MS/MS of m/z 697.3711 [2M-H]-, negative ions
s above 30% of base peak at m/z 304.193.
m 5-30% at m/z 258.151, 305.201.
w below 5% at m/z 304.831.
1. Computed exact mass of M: 349.1889
2. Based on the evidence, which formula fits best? C19H27NO5
3. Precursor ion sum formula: C38H53N2O10-
4. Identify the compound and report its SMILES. C1(NC(=O)c2c(C)coc2CC(=O)O)CC(OCC)C12CCCCC2
5. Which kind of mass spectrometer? Bruker timsTOF Pro 2
6. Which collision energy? 40 eV
7. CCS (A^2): 259.9
